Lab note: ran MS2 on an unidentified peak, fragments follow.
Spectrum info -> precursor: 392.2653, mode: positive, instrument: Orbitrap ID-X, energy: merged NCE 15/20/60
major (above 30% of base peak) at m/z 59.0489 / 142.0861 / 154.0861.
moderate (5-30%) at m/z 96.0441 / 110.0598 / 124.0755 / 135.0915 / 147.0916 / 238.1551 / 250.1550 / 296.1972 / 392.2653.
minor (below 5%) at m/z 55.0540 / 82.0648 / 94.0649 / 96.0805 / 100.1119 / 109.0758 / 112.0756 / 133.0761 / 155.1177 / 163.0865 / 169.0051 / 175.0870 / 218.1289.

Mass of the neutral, [M+H]+ basis: 392.2653 - 1.0073 = 391.2580 Da
Exam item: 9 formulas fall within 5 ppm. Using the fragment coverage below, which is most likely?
C20H33N5O3 -0.8 ppm, 98%
C14H34N9O2P +1.8 ppm, 78%
C17H34FN5O4 -3.7 ppm, 62%
Fragment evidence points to C20H33N5O3; deviation -0.8 ppm, 7 rings plus double bonds.
Candidate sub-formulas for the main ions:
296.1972 C15H26N3O3+, loss of C5H8N2
250.1550 C13H20N3O2+, loss of C7H14N2O
238.1551 C12H20N3O2+, loss of C8H14N2O
154.0861 C8H12NO2+, loss of C12H22N4O
142.0861 C7H12NO2+, loss of C13H22N4O
135.0915 C8H11N2+, loss of C12H23N3O3
59.0489 C3H7O+, loss of C17H27N5O2
Candidate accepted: CCC1(C)CN(C(=O)NCC2CC(=O)N(CCOC)C2c2cnn(C)c2C)C1, C20H33N5O3.
